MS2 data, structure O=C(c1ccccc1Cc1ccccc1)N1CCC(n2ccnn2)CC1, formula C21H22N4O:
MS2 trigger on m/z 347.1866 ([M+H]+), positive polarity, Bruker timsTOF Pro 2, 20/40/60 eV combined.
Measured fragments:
DOMINANT:
195.0813
INTERMEDIATE:
177.0704; 194.0732; 165.0704; 152.0625; 176.0625
MINOR:
347.1869; 167.0858
